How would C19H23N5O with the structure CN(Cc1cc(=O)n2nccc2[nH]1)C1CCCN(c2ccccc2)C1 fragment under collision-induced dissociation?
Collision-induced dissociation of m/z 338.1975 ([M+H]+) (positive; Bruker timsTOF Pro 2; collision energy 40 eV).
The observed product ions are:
```text
160.1127(100%)
158.0970(13%)
132.0814(18%)
118.0656(3%)
104.0499(6%)
```
